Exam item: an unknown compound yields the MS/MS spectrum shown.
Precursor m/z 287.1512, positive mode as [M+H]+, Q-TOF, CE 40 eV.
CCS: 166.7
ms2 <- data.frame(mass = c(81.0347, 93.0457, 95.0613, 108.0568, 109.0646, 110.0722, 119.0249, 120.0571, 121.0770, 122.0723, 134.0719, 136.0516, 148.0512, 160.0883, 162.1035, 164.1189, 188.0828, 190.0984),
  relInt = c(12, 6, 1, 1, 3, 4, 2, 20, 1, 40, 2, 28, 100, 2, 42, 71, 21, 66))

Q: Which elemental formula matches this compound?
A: C15H18N4O2
Q: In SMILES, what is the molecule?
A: O=C(NCc1ccoc1)Nc1cccnc1N1CCCC1
Q: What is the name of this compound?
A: 3-[(furan-3-yl)methyl]-1-[2-(pyrrolidin-1-yl)pyridin-3-yl]urea
